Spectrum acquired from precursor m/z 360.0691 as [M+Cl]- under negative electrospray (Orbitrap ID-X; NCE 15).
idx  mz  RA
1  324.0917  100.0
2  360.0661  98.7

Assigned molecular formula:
C16H15N5OS
Label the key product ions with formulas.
324.0917 C16H14N5OS-
Structure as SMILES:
O=C(Cc1cccnc1)NC1CN(c2ncnc3ccsc23)C1
